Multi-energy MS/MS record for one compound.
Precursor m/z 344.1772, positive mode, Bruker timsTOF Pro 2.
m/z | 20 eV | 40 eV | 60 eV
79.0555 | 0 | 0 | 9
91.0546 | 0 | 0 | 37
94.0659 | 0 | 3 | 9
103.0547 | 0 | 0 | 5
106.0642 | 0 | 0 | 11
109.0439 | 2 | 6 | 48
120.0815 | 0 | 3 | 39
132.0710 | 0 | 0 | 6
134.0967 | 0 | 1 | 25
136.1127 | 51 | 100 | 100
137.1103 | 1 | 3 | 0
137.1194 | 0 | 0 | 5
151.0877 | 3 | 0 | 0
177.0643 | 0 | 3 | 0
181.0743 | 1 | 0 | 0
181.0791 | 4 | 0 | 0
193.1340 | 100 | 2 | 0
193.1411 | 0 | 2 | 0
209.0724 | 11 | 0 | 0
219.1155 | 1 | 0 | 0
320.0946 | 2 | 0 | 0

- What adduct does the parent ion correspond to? [M+H]+
- Fragment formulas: 209.0724 C10H10FN2O2+; 193.1340 C11H17N2O+; 134.0967 C9H12N+; 109.0439 C7H6F+; 106.0642 C7H8N+; 91.0546 C7H7+
- Identify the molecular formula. C19H22FN3O2
- Predicted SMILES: CC(C)c1ccccc1NC(=O)CNC(=O)NCc1ccc(F)cc1
